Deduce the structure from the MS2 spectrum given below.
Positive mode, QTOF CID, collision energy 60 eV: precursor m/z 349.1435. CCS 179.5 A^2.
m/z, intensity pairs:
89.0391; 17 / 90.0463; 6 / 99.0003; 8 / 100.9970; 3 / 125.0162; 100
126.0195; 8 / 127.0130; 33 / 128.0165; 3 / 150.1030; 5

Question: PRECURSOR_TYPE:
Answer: [M+H]+
Question: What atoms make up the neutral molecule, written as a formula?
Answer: C17H21ClN4O2
Question: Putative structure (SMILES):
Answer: CCc1nnc2n1CC(NC(=O)COCc1ccccc1Cl)CC2
